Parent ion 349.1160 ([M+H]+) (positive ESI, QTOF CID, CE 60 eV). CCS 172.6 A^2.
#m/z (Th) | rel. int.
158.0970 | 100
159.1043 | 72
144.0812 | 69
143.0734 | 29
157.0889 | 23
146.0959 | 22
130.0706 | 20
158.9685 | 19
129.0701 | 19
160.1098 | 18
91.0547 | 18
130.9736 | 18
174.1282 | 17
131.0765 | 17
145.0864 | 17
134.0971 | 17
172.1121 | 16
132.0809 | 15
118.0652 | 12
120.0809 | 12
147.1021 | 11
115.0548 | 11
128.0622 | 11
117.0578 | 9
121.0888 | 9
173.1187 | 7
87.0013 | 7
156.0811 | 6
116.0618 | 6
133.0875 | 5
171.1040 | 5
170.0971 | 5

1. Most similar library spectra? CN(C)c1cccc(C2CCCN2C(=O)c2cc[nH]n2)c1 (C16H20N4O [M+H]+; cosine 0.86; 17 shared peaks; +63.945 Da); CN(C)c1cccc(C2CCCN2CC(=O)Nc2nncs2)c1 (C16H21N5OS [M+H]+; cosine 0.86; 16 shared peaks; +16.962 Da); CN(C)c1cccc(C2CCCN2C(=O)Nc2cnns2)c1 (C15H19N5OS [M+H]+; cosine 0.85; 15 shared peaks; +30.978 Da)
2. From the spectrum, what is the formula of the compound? C16H20N4OS2
3. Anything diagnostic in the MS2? 91.0547 = benzyl/tropylium
4. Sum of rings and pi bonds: 9
5. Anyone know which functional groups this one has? amide, aniline nitrogen, thioether, benzene ring, pyrrolidine
6. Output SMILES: CN(C)c1cccc(C2CCCN2C(=O)CSc2nncs2)c1
7. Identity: 1-{2-[3-(dimethylamino)phenyl]pyrrolidin-1-yl}-2-(1,3,4-thiadiazol-2-ylsulfanyl)ethan-1-one
